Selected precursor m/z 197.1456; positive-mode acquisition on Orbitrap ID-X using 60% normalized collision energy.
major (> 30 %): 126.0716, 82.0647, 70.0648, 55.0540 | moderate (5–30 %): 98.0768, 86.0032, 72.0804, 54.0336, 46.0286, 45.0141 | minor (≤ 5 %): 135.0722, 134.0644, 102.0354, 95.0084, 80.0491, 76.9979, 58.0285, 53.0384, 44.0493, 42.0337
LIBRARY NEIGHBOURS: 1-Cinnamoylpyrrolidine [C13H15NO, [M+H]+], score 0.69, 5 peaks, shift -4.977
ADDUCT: [M+H-H2O]+
FORMULA: C9H19BN2O3
CLASS: Carboxylic acids and derivatives / Amino acids, peptides, and analogues
NAME: Talabostat
SMILES: CC(C)C(N)C(=O)N1CCCC1B(O)O
